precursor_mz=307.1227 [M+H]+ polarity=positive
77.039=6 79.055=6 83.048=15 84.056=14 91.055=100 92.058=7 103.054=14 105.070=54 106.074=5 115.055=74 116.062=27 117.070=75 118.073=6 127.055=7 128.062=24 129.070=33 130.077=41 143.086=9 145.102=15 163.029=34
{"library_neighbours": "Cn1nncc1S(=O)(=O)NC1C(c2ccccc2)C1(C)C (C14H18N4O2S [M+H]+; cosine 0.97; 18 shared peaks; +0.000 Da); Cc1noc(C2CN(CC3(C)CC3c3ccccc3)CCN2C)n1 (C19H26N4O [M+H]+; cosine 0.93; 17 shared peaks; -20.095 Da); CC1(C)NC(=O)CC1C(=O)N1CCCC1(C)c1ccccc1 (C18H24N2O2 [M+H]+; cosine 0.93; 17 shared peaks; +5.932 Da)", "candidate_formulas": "C14H15F5N2 (-0.4 ppm), C14H24ClO3P (+0.9 ppm), C14H18N4O2S (+1.2 ppm), C13H22O6S (+5.6 ppm); 41 CHNOPSFCl formulas within 10 ppm", "formula": "C14H18N4O2S", "smiles": "Cn1nncc1S(=O)(=O)NCC1CCCc2ccccc21", "instrument": "Bruker timsTOF Pro 2", "collision_energy": "60 eV", "ccs": "165.3"}
